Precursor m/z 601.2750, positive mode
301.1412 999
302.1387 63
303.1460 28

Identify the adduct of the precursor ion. [2M+H]+. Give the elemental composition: C14H16N6O2. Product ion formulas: 301.1412 C14H17N6O2+. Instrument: Bruker timsTOF Pro 2. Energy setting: 20 eV. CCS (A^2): 261.5.
